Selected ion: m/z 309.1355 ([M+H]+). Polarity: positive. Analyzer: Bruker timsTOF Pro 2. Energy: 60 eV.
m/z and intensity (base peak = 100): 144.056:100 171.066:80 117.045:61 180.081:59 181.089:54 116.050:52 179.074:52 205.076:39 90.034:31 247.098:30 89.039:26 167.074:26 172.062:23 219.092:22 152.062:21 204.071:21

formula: C17H16N4O2
groups: amide, methoxy, benzene ring
smiles: COC(C(=O)Nc1cccc(-c2nnc[nH]2)c1)c1ccccc1
